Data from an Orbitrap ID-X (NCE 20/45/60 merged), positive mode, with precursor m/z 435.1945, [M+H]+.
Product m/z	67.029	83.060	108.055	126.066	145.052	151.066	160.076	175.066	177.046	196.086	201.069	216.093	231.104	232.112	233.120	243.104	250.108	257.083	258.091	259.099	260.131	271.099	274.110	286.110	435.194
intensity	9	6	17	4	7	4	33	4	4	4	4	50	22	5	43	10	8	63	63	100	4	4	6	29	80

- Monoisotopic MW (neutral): 434.1867
- Elemental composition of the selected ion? C23H24FN6O2+
- What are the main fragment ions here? 286.110 C14H13FN5O+; 257.083 C13H10FN4O+; 160.076 C10H10NO+
- State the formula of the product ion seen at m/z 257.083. C13H10FN4O+
- Which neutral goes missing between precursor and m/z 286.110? C9H11NO
- Provide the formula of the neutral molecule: C23H23FN6O2
- How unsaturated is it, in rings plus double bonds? 15
- Class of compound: Triazoles
- Functional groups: amide; aniline nitrogen; benzene ring; pyrimidine; aryl fluoride
- SMILES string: CCc1ccc(NC(=O)Cn2nc3cc(C)nc(Nc4ccc(F)c(C)c4)n3c2=O)cc1
